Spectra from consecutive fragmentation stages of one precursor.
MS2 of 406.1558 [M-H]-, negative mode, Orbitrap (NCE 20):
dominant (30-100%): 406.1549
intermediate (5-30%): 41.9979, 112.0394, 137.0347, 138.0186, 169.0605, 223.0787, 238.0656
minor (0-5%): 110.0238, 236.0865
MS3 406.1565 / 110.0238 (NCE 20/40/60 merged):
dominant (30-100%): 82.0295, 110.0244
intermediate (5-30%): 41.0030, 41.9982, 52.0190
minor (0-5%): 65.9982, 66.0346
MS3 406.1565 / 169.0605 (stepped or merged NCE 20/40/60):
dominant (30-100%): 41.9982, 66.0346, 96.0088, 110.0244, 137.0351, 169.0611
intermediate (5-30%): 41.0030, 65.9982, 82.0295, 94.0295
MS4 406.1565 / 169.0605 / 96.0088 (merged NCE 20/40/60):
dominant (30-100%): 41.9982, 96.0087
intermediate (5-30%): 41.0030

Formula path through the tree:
C23H21FN3O3-, minus C18H17FN2O gives C5H4NO2-
C23H21FN3O3-, minus C16H12FN gives C7H9N2O3-, minus C3H7NO gives C4H2NO2-
Best-fit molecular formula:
C23H22FN3O3
Enter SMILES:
COc1cc(CCC(=O)NCC(c2ccc(F)cc2)c2c[nH]c3ccccc23)on1
